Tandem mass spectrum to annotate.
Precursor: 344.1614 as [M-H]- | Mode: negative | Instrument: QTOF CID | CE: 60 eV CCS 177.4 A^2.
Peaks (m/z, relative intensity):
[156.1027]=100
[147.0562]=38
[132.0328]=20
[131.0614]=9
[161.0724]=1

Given [M-H]-, one obtains M = 344.1614 + 1.0073 = 345.1687 Da.
10 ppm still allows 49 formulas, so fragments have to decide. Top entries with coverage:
C18H23N3O4 -0.5 ppm, 100%
C13H24ClN7O2 +2.0 ppm, 100%
C14H19N9O2 +7.3 ppm, 100%
Fragment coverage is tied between C18H23N3O4 and C14H19N9O2; the assignment is C18H23N3O4 (-0.5 ppm, RDBE 9).
Top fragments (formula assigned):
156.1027 C8H14NO2-, loss of C10H8N2O2
147.0562 C8H7N2O-, loss of C10H15NO3
132.0328 C7H4N2O-, loss of C11H18NO3
131.0614 C8H7N2-, loss of C10H15NO4
All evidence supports C18H23N3O4 with the connectivity Cn1c(=O)n(CC(=O)NC2(C)CCCCC2C(=O)O)c2ccccc21.
